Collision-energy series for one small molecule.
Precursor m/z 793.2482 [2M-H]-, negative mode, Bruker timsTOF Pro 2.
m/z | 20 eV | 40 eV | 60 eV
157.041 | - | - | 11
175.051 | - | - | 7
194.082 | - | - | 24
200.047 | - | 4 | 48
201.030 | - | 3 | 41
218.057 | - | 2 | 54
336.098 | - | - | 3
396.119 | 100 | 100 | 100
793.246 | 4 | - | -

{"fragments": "396.119 C20H18N3O6-; 218.057 C10H8N3O3-; 201.030 C10H5N2O3-; 200.047 C10H6N3O2-; 194.082 C10H12NO3-; 157.041 C9H5N2O-", "formula": "C20H19N3O6", "smiles": "c1ccc2[nH]c(=O)n(CC(=O)NC(CC(=O)O)c3ccc(OC)cc3)c(=O)c2c1"}
